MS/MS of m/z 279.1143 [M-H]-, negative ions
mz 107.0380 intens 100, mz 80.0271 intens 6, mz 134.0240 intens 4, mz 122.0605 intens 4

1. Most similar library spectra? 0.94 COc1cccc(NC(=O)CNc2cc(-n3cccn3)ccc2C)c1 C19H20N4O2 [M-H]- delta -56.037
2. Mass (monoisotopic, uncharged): 280.1212
3. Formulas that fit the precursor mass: C17H16N2O2 (+1.4 ppm), C14H20ClF3 (+3.6 ppm), C10H13FN8O (+6.9 ppm), C9H21ClN6S (-7.6 ppm), C12H22FO4P (-8.6 ppm); 24 CHNOPSFCl formulas within 10 ppm
4. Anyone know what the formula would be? C17H16N2O2
5. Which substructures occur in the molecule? amide, methoxy, aniline nitrogen, benzene ring, alkyne
6. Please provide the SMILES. C#Cc1cccc(NCC(=O)Nc2cccc(OC)c2)c1
7. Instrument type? Bruker timsTOF Pro 2
8. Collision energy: 60 eV
9. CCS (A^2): 174.1
